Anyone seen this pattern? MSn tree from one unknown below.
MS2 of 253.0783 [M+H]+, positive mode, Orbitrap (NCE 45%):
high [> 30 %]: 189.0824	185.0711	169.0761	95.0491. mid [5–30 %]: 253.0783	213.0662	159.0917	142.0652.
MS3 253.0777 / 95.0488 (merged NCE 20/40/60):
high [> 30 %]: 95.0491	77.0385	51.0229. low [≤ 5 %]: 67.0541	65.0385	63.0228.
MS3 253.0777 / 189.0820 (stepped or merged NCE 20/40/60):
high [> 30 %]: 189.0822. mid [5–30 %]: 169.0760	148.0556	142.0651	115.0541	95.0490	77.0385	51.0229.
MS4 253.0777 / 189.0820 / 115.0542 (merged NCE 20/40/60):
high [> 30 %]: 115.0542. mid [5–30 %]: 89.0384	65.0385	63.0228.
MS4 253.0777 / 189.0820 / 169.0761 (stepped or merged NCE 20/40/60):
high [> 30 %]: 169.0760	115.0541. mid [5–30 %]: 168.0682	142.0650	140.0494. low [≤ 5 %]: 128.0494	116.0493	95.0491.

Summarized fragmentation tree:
C12H11F2N2O2+, minus CHFO2 gives C11H10FN2+, minus FH gives C11H9N2+
formula	C12H10F2N2O2
smiles	c1ccc(-n2nc(C)c(C(=O)O)c2C(F)F)cc1
